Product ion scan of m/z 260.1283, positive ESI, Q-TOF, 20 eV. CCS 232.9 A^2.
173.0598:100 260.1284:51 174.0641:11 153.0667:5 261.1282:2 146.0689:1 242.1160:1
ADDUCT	[M+H]+
NEUTRAL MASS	259.1208
FORMULA	C15H17NO3
FRAGMENTS	173.0598 C11H9O2+
NAME	2-ethyl-N-(oxolan-3-yl)-1-benzofuran-3-carboxamide
SMILES	N(C(=O)c1c(CC)oc2ccccc12)C1CCOC1
